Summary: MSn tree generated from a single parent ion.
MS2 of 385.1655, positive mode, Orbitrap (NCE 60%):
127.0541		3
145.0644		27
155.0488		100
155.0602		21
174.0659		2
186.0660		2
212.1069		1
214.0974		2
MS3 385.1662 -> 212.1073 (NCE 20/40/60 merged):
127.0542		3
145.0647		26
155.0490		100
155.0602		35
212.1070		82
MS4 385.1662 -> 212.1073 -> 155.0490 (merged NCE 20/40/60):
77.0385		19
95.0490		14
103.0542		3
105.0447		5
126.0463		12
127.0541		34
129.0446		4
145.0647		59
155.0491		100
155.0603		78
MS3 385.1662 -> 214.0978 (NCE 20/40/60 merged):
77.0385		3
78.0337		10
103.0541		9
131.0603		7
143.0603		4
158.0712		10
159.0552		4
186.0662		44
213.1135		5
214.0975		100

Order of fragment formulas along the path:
C23H21N4O2+ -(C9H7N3O)-> C14H14NO+ -(C3H7N)-> C11H7O+
C23H21N4O2+ -(C11H9NO)-> C12H12N3O+
1. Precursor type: [M+H]+
2. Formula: C23H20N4O2
3. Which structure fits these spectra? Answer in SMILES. c1cc2ccccc2cc1C(=O)NCCCn1nc(-c2ccncc2)ccc1=O
